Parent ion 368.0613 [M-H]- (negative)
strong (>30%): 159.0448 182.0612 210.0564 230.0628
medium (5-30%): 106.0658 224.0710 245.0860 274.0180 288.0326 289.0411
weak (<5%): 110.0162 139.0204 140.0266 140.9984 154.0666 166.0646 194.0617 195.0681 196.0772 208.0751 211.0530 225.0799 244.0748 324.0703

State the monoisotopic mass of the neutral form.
369.0682
Write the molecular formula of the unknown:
C16H16FNO6S
Write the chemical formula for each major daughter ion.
324.0703 C15H15FNO4S-, 289.0411 C14H11NO4S-, 288.0326 C14H10NO4S-, 106.0658 C7H8N-
Putative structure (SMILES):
COc1cc(F)c(S(=O)(=O)Nc2ccc(C)cc2C(=O)O)cc1OC
State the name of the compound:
2-(2-fluoro-4,5-dimethoxybenzenesulfonamido)-5-methylbenzoic acid
MS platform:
Bruker timsTOF Pro 2
Collision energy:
40 eV
CCS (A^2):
178.6
